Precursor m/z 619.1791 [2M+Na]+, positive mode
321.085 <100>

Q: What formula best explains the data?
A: C16H14N2O4
Q: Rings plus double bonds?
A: 11
Q: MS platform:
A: Bruker timsTOF Pro 2
Q: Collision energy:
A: 20 eV
Q: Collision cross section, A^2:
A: 250.4
